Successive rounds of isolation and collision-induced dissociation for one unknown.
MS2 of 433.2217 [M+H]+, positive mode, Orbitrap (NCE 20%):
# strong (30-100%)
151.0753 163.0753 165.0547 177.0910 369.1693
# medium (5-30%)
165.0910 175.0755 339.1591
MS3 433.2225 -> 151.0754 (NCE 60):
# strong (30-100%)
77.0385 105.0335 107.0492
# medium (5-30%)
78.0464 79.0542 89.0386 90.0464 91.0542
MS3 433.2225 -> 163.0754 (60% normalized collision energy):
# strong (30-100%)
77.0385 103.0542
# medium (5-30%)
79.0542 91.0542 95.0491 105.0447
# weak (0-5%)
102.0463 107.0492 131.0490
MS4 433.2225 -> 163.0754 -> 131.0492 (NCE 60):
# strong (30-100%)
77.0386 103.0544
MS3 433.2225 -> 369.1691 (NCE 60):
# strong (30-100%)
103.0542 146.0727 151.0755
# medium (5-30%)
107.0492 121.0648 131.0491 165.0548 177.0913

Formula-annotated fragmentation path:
C24H33O7+ -(C15H22O5)-> C9H11O2+
C24H33O7+ -(C14H22O5)-> C10H11O2+ -(CH4O)-> C9H7O+
C24H33O7+ -(C2H8O2)-> C22H25O5+
What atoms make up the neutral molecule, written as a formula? C24H32O7
Which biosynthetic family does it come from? Shikimates and Phenylpropanoids > Lignans > Dibenzylbutane lignans
State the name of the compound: Niranthin
Propose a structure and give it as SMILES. C(OC)C(Cc1ccc(OC)c(OC)c1)C(COC)Cc1cc(OC)c2c(c1)OCO2
